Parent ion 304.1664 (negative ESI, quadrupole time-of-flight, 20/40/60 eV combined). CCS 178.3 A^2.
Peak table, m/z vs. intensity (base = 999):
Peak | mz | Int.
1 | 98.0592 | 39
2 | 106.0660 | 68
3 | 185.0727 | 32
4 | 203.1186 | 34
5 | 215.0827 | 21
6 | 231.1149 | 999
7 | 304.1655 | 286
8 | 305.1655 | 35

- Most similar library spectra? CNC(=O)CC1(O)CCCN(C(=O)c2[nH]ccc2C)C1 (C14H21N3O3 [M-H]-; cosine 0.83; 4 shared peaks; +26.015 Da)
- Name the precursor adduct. [M-H]-
- Best-fit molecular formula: C16H23N3O3
- Formula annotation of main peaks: 231.1149 C13H15N2O2-, 203.1186 C12H15N2O-, 185.0727 C11H9N2O-, 106.0660 C7H8N-, 98.0592 C5H8NO-
- Proposed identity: 2-[1-(2-cyclopropyl-1H-pyrrole-3-carbonyl)-3-hydroxypiperidin-3-yl]-N-methylacetamide
- Proposed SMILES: CNC(=O)CC1(O)CCCN(C(=O)c2cc[nH]c2C2CC2)C1
